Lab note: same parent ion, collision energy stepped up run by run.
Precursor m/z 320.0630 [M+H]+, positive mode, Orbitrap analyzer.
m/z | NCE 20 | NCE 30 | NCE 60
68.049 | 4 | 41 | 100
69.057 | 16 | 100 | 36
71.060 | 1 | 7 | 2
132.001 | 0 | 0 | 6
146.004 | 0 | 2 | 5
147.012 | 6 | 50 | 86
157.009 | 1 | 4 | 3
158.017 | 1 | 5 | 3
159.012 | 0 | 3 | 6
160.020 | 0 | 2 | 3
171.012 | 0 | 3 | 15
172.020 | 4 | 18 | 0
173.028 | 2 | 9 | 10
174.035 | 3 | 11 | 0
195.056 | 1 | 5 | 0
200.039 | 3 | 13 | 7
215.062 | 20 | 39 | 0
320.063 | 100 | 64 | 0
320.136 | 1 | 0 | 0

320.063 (C12H16ClFN3O2S+) rules the low-energy spectrum, and 68.049 (C4H6N+) rules the high-energy one.
{"fragments": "200.039 C8H8ClFN3+, 171.012 C7H5ClFN2+, 147.012 C5H5ClFN2+, 69.057 C4H7N+, 68.049 C4H6N+", "formula": "C12H15ClFN3O2S", "smiles": "O=S(=O)(C1CC1)N1CCN(c2ncc(Cl)cc2F)CC1"}
